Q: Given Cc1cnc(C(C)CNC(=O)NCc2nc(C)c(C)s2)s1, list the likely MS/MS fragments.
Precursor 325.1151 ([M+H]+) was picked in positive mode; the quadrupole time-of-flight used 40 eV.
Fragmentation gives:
strong (>30%): 126.038 [C6H8NS+] 140.053 [C7H10NS+] 183.059 [C8H11N2OS+]
medium (5-30%): 86.019 128.053 [C6H10NS+] 169.043 [C7H9N2OS+]
weak (<5%): 73.011 112.022 [C5H6NS+] 157.080 [C7H13N2S+]
